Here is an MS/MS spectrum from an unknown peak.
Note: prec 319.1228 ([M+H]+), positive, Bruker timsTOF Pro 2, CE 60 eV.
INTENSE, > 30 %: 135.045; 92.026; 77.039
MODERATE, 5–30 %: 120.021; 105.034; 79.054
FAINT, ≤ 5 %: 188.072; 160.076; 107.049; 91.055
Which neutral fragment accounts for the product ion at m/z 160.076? C5H9N3OS. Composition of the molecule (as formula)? C15H18N4O2S. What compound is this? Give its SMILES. c1(C(=O)N2CCN(c3nc(C)ns3)CC2)ccccc1OC.
